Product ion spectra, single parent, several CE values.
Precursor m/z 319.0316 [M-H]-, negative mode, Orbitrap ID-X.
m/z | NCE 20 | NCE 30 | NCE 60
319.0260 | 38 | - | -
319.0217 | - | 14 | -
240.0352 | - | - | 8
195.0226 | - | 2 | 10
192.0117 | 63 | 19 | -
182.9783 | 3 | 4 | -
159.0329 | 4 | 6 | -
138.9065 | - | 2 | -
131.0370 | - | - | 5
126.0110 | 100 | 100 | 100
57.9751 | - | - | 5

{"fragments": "192.0117 C9H6NO2S-; 126.0110 C6H5ClN-", "formula": "C15H13ClN2O2S", "smiles": "S=C(NCc1ccc2c(c1)OCO2)Nc1ccc(Cl)cc1"}
